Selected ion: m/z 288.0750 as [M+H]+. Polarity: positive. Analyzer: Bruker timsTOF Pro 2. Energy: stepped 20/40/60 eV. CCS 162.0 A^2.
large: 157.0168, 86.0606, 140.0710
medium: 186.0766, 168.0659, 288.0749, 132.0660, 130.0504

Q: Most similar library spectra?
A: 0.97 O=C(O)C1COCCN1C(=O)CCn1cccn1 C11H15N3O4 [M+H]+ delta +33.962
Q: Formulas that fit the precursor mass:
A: C10H14FN5S2 (+0.9 ppm), C11H14ClN3O4 (+1.5 ppm), C12H10ClN7 (-3.1 ppm), C8H11FN7O2P (-6.5 ppm); 41 CHNOPSFCl formulas within 10 ppm
Q: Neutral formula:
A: C11H14ClN3O4
Q: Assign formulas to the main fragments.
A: 157.0168 C6H6ClN2O+; 140.0710 C7H10NO2+; 86.0606 C4H8NO+
Q: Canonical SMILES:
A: O=C(O)C1COCCN1C(=O)CCn1cc(Cl)cn1
